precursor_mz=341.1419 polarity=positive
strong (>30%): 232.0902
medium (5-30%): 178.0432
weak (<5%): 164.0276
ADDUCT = [M+H]+
NEUTRAL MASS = 340.1358
FORMULA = C18H20N4OS
PRECURSOR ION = C18H21N4OS+
SMILES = Cc1cccc(OCC2CCCN(c3ncnc4ccsc34)C2)n1
INSTRUMENT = Orbitrap ID-X
COLLISION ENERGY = 30% (normalized)
